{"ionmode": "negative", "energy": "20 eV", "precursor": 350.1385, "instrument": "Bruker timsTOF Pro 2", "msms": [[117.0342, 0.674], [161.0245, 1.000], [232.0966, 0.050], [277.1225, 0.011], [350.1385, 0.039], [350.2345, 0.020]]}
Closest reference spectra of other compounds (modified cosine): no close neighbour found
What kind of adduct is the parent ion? [M-H]-
Anyone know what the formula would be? C21H21NO4
Fragment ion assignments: 232.0966 C13H14NO3-; 161.0245 C9H5O3-; 117.0342 C8H5O-
Give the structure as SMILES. Cc1cccc(C(C)C)c1NC(=O)COC(=O)c1cc2ccccc2o1
